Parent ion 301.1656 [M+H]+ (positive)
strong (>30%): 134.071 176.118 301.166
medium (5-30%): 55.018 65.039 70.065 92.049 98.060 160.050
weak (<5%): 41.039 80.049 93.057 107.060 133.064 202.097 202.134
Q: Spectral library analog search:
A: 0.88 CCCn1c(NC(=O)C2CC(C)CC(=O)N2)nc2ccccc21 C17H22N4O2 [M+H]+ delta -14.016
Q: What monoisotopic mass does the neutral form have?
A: 300.1586
Q: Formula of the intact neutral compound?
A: C16H20N4O2
Q: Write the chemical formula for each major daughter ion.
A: 176.118 C10H14N3+; 134.071 C7H8N3+; 98.060 C5H8NO+; 65.039 C5H5+; 55.018 C3H3O+
Q: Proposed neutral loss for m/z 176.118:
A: C6H7NO2
Q: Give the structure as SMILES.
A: CCCn1c(NC(=O)C2CCCC(=O)N2)nc2ccccc21
Q: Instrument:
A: Orbitrap ID-X, MSn scans merged into one pseudo-MS2
Q: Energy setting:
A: merged NCE 20/40/45/60
